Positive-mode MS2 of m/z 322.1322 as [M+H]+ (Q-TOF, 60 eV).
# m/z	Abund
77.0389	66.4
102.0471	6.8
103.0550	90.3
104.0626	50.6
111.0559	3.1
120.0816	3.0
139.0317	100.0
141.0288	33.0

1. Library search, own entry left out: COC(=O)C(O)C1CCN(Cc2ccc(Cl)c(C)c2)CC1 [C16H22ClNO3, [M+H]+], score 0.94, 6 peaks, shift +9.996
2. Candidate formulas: C8H22Cl2FN7O (+0.7 ppm), C16H20ClN3O2 (+1.6 ppm), C12H13F2N9 (-4.0 ppm), C10H20F4N3O2P (+6.2 ppm); 45 CHNOPSFCl formulas within 10 ppm
3. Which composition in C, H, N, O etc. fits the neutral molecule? C16H20ClN3O2
4. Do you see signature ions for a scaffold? 77.0389 = phenyl
5. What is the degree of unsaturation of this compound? 8
6. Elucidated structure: Cc1cc(Cl)cc(CNC2COCC2Oc2cnn(C)c2)c1
